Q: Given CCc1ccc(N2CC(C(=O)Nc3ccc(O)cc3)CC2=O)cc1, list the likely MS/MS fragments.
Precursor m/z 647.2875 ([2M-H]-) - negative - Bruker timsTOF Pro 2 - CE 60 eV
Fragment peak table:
108.045: 2 [C6H6NO-], 120.080: 3 [C8H10N-], 134.025: 27 [C7H4NO2-], 162.056: 17 [C9H8NO2-], 190.051: 100 [C10H8NO3-], 202.050: 12 [C11H8NO3-], 214.087: 5 [C13H12NO2-], 323.142: 83 [C19H19N2O3-]
Collision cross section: 254.4
